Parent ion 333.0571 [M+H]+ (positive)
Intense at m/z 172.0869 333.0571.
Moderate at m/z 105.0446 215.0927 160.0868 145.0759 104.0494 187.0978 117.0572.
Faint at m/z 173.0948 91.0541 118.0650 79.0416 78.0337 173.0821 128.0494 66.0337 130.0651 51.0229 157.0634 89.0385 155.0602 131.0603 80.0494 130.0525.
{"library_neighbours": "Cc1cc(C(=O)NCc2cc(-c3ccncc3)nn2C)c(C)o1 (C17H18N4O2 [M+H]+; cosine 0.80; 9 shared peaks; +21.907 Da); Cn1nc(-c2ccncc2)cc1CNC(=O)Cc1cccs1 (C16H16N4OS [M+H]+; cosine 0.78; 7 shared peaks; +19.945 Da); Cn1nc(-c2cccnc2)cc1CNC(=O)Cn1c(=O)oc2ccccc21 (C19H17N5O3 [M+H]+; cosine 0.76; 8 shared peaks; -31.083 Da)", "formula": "C15H13ClN4OS", "precursor_ion": "C15H14ClN4OS+", "fragments": "215.0927 C11H11N4O+; 187.0978 C10H11N4+; 173.0948 C10H11N3+; 172.0869 C10H10N3+; 160.0868 C9H10N3+", "rdbe": "11", "smiles": "Cn1nc(-c2ccncc2)cc1CNC(=O)c1ccc(Cl)s1", "instrument": "Orbitrap ID-X, MSn scans merged into one pseudo-MS2", "collision_energy": "NCE 20/40/60 merged"}
